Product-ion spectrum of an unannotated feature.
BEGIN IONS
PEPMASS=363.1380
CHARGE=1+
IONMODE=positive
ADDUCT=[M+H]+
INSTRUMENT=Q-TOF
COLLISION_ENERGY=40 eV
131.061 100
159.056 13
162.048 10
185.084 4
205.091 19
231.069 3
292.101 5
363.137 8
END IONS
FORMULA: C16H16F2N6O2
SMILES: O=C(Cc1ccc2[nH]ncc2c1)N1CCn2c(nn(CC(F)F)c2=O)C1
